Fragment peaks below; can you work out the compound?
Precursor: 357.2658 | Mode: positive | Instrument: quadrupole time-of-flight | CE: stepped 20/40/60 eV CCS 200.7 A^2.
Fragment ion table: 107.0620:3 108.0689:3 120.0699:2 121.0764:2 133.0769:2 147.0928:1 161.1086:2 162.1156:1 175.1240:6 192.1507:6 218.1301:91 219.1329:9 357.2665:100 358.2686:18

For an [M+H]+ ion, the uncharged species has mass 357.2658 - 1.0073 = 356.2585 Da.
Of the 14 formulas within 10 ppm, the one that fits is C21H32N4O (+2.6 ppm, RDBE 8).
Main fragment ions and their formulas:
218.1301 C12H16N3O+, loss of C9H17N
192.1507 C11H18N3+, loss of C10H15NO
175.1240 C11H15N2+, loss of C10H18N2O
Here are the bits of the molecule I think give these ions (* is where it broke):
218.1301 *C(=O)NCC1CCN(c2ccncc2)CC1
192.1507 *NCC1CCN(c2ccncc2)CC1
175.1240 *CC1CCN(c2ccncc2)CC1
So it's O=C(NCC1CCN(c2ccncc2)CC1)NC1CC1C1CCCCC1, which fits C21H32N4O.
